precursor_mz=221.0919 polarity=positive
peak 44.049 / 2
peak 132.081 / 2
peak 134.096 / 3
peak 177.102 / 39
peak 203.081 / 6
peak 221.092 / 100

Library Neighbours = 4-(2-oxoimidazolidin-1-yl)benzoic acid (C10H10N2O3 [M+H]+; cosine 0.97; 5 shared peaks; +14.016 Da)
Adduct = [M+H]+
Neutral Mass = 220.0848
Formula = C11H12N2O3
Neutral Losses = H2O (water) to 203.081, CO2 (carbon dioxide) to 177.102
Smiles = Cc1cc(C(=O)O)ccc1N1CCNC1=O
Instrument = Orbitrap ID-X
Collision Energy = NCE 20%
